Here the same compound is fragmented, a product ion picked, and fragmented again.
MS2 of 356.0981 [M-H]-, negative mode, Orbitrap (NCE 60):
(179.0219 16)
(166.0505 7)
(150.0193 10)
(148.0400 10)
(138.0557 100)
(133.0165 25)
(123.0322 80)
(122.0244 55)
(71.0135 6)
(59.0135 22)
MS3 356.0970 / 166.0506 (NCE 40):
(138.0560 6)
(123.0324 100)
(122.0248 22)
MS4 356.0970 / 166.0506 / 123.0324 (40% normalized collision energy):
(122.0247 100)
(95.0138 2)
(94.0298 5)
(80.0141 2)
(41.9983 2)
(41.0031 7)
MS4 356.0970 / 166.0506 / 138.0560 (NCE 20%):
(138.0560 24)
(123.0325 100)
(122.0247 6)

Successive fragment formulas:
C15H18NO9-, minus C7H10O6 gives C8H8NO3-, minus C2H3O gives C6H5NO2-
C15H18NO9-, minus C7H10O6 gives C8H8NO3-, minus CO gives C7H8NO2-
MolecularFormula: C15H19NO9. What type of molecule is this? Organic oxygen compounds > Organooxygen compounds > Carbohydrates and carbohydrate conjugates. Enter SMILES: N1C(=O)C(OC2OC(CO)C(O)C(O)C2O)Oc2cc(OC)ccc21. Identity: (2S,3R,4S,5S,6R)-2-[[(2R)-3-hydroxy-7-methoxy-2H-1,4-benzoxazin-2-yl]oxy]-6-(hydroxymethyl)oxane-3,4,5-triol. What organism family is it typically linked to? Poaceae.
